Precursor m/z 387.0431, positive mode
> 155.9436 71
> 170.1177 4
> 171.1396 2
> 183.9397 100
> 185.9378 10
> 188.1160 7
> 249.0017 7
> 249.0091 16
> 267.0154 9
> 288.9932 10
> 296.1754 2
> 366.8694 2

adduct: [M+Na]+
formula: C15H17BrN4O2
fragments: 288.9932 C11H11BrN2NaO+; 249.0017 C11H10BrN2+; 188.1160 C9H15N3Na+; 183.9397 C6H3BrNO+; 155.9436 C5H3BrN+
rdbe: 9
smiles: CCc1nc(C2(NC(=O)c3ccc(Br)cn3)CCCC2)no1
name: 5-bromo-N-[1-(5-ethyl-1,2,4-oxadiazol-3-yl)cyclopentyl]pyridine-2-carboxamide
instrument: Bruker timsTOF Pro 2
collision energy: 40 eV
ccs: 190.4
